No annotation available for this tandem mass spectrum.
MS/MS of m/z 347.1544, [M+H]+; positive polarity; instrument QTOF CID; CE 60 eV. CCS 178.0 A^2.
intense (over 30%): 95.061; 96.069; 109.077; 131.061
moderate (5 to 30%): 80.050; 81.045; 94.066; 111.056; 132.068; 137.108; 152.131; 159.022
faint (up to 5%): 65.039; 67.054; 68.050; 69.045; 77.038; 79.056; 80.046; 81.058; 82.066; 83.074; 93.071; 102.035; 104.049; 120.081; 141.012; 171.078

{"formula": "C17H22N4O2S", "smiles": "Cc1nn(CC(C)C)c(C)c1S(=O)(=O)N(C)c1cccc(C#N)c1"}
